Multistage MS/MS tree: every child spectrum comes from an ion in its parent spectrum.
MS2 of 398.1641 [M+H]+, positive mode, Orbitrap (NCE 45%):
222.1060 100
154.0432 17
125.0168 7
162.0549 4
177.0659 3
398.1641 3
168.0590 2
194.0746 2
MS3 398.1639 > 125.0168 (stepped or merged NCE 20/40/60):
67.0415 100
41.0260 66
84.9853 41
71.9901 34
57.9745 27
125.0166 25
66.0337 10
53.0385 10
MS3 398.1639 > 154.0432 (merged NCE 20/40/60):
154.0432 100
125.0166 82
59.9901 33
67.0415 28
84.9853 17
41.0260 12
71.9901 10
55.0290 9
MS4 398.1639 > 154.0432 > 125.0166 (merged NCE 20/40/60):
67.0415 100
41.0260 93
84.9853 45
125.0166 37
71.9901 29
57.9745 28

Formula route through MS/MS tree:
C20H24N5O2S+ -(C15H19N3O2)-> C5H5N2S+
C20H24N5O2S+ -(C14H16N2O2)-> C6H8N3S+ -(CH3N)-> C5H5N2S+
Based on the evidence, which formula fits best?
C20H23N5O2S
Suggested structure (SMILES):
COc1ccc2c(=O)n(CC3CCN(c4nnc(C5CC5)s4)CC3)cnc2c1
Proposed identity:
3-{[1-(5-cyclopropyl-1,3,4-thiadiazol-2-yl)piperidin-4-yl]methyl}-7-methoxy-3,4-dihydroquinazolin-4-one
